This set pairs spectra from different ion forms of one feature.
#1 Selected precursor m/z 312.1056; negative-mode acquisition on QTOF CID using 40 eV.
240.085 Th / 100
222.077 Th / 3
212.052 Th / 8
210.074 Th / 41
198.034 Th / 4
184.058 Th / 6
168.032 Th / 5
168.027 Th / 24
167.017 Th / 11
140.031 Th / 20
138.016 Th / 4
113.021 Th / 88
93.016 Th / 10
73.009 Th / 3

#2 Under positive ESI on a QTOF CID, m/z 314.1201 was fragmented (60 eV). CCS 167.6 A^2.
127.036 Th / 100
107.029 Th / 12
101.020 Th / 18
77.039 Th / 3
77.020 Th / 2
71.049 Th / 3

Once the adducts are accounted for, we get 313.1129 from 312.1056 as [M-H]-; 313.1128 from 314.1201 as [M+H]+.
Composition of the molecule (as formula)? C15H17F2NO4. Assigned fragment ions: from the [M+H]+ precursor, 127.036 C7H5F2+, 107.029 C7H4F+, 77.039 C6H5+. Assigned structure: O=C(O)CCN(Cc1ccc(F)c(F)c1)C(=O)C1CCCO1. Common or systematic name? 3-{N-[(3,4-difluorophenyl)methyl]-1-(oxolan-2-yl)formamido}propanoic acid.
